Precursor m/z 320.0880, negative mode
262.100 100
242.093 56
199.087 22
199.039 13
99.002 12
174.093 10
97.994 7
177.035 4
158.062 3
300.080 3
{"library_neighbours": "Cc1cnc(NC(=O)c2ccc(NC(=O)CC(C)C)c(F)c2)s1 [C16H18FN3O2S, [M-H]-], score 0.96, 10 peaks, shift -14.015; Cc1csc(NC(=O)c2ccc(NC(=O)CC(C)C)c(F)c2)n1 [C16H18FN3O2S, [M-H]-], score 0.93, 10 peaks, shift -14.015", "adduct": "[M-H]-", "formula": "C15H16FN3O2S", "fragments": "199.087 C12H11N2O-; 174.093 C11H12NO-; 99.002 C3H3N2S-; 97.994 C3H2N2S-", "smiles": "CC(C)CC(=O)Nc1ccc(C(=O)Nc2nccs2)cc1F", "name": "3-fluoro-4-(3-methylbutanamido)-N-(1,3-thiazol-2-yl)benzamide", "instrument": "Bruker timsTOF Pro 2", "collision_energy": "40 eV", "ccs": "180.2"}
